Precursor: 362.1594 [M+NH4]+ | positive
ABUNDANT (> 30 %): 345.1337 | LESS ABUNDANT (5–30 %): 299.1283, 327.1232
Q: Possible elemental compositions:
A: C19H20O6 (-1.2 ppm), C14H21ClN4O4 (+1.3 ppm), C11H23F2N4O2PS (+2.4 ppm), C12H17F5N4O2 (-4.6 ppm); 38 CHNOPSFCl formulas within 5 ppm
Q: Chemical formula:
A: C19H20O6
Q: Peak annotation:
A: 345.1337 C19H21O6+, 327.1232 C19H19O5+, 299.1283 C18H19O4+
Q: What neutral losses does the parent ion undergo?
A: H3N (ammonia from the adduct) to 345.1337
Q: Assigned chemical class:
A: Organoheterocyclic compounds > Lactones > Gamma butyrolactones
Q: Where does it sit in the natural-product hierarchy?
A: Terpenoids; Diterpenoids
Q: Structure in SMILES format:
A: CC1C(O)C2OC(=O)C3=C2C(CCC3)C12CC(c1ccoc1)OC2=O
Q: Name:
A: Teucrin A
Q: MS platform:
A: Orbitrap ID-X
Q: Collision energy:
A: 15% (normalized)
